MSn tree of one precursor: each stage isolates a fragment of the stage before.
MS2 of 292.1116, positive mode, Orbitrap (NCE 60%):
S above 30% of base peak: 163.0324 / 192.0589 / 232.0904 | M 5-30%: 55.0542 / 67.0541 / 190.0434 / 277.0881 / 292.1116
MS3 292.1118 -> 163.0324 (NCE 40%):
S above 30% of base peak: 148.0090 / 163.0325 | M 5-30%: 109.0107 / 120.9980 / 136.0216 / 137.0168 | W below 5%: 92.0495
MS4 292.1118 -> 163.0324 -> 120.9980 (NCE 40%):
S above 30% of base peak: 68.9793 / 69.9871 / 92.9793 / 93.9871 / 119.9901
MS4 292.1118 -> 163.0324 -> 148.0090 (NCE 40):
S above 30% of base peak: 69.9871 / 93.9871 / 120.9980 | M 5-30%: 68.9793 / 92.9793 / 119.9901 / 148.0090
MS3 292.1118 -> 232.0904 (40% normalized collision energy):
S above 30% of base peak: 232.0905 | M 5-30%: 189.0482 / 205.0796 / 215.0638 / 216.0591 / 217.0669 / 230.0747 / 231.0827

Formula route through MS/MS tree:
C14H18N3O2S+ -(C6H11NO2)-> C8H7N2S+ -(C2H4N)-> C6H3NS+
C14H18N3O2S+ -(C6H11NO2)-> C8H7N2S+ -(CH3)-> C7H4N2S+
C14H18N3O2S+ -(C2H4O2)-> C12H14N3S+
{"adduct": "[M+H]+", "formula": "C14H17N3O2S", "smiles": "c1(CC)cc2c(N3CC(C)C(C(=O)O)C3)ncnc2s1"}
